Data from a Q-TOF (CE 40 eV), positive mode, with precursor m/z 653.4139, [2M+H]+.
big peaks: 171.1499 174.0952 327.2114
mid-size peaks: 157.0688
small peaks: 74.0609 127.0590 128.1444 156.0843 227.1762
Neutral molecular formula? C17H30N2O2S. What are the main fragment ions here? 174.0952 C8H16NOS+; 171.1499 C9H19N2O+; 157.0688 C8H13OS+; 128.1444 C8H18N+; 74.0609 C3H8NO+. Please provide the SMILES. O=C(NCCC1CCCCC1)NC1CCOC2(CCSC2)C1.
